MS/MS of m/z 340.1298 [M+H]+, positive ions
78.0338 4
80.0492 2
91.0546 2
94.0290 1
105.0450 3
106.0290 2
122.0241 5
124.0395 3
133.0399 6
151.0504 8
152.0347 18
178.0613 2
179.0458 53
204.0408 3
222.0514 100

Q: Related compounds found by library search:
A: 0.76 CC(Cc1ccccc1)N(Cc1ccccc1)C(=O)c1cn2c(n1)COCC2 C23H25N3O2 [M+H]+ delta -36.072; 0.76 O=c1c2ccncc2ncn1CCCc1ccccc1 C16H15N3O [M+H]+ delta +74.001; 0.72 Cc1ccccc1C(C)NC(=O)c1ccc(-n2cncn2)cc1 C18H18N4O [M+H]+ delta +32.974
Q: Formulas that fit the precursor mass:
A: C18H23ClFNS (+0.4 ppm), C18H17N3O4 (+1.8 ppm), C14H23ClFNO5 (-6.9 ppm), C12H22ClN3O6 (+8.3 ppm); 60 CHNOPSFCl formulas within 10 ppm
Q: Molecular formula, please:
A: C18H17N3O4
Q: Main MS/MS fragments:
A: 222.0514 C9H8N3O4+
Q: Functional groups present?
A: ester; benzene ring; pyridine; pyrimidine
Q: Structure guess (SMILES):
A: CCC(OC(=O)c1cnc2c(c1)c(=O)[nH]c(=O)n2C)c1ccccc1
Q: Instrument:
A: Bruker timsTOF Pro 2
Q: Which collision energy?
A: stepped 20/40/60 eV
Q: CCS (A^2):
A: 187.6
